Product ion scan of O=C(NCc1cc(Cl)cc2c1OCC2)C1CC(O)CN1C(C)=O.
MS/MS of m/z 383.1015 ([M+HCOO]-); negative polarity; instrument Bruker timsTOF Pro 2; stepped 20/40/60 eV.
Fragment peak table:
Tall (30-100%): 295.086 [C14H16ClN2O3-] / 337.096 [C16H18ClN2O4-]. Medium (5-30%): 129.067 [C5H9N2O2-]. Short (0-5%): 153.012 [C8H6ClO-] / 171.077 [C7H11N2O3-] / 277.074 [C14H14ClN2O2-].
CCS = 189.5
